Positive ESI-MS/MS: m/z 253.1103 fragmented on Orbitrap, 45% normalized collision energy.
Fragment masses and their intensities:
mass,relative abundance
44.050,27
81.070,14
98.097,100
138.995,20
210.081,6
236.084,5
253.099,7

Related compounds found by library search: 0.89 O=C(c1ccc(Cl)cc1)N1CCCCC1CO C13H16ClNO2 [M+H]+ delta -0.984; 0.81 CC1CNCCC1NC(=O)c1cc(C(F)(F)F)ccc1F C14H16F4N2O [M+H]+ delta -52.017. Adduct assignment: [M+H]+. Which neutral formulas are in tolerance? C13H17ClN2O (+0.3 ppm), C11H13FN4O2 (+3.1 ppm), C10H18ClFN2O2 (-4.2 ppm); 8 CHNOPSFCl formulas within 5 ppm. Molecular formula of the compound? C13H17ClN2O. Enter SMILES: N(C(=O)c1cccc(Cl)c1)C1CCCNCC1.
